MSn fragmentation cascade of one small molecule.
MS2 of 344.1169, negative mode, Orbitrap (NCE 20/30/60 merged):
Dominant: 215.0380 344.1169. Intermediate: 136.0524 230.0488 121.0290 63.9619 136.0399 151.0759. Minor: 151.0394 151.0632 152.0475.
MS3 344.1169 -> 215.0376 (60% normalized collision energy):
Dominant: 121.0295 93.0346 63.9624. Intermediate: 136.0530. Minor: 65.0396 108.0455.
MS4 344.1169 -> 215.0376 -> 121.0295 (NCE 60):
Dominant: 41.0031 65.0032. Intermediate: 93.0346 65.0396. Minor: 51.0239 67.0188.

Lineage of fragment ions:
C15H22NO6S- -(C6H11NO2)-> C9H11O4S-
Question: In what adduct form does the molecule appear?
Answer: [M-H]-
Question: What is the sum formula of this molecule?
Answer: C15H23NO6S
Question: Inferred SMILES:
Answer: COc1cc(C)c(S(=O)(=O)NC(C(=O)O)C(C)(C)C)cc1OC
